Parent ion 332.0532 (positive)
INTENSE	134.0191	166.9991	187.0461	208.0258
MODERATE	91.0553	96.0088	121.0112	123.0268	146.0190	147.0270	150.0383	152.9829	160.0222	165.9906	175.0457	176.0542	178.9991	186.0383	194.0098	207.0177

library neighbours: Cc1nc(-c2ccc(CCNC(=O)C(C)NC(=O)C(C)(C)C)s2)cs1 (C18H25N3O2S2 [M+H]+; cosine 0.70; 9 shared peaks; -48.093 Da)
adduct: [M+H]+
candidate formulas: C15H13N3O2S2 (+3.0 ppm), C10H15ClFNO8 (-3.3 ppm), C7H16Cl2N7O2P (-6.3 ppm); 92 CHNOPSFCl formulas within 10 ppm
formula: C15H13N3O2S2
fragments: 208.0258 C10H10NS2+, 194.0098 C9H8NS2+, 123.0268 C7H7S+, 121.0112 C7H5S+, 96.0088 C4H2NO2+
smiles: Cc1nc(-c2cc3c(s2)CCN(C(=O)c2ccon2)C3)cs1
instrument: Bruker timsTOF Pro 2
collision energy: 60 eV
ccs: 182.0
